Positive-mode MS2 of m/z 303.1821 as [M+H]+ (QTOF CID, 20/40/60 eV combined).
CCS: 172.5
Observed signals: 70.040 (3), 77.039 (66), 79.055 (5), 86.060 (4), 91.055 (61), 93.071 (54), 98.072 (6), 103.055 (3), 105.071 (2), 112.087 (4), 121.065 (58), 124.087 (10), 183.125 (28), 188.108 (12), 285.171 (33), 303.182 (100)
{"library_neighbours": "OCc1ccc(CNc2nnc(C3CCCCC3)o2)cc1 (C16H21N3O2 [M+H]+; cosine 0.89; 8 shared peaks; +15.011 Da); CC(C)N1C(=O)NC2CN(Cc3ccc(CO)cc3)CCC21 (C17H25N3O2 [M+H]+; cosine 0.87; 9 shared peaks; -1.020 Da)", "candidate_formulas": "C16H22N4O2 (+1.8 ppm), C13H23FN4O3 (-2.0 ppm), C10H24F2N4O4 (-5.8 ppm); 16 CHNOPSFCl formulas within 10 ppm", "formula": "C16H22N4O2", "fragments": "285.171 C16H21N4O+; 188.108 C12H14NO+; 183.125 C8H15N4O+; 124.087 C6H10N3+; 121.065 C8H9O+; 93.071 C7H9+; 91.055 C7H7+; 77.039 C6H5+", "diagnostic_ions": "91.055 = benzyl/tropylium; 77.039 = phenyl", "rdbe": "8", "smiles": "CCn1cnnc1C1CN(Cc2ccc(CO)cc2)CCO1"}
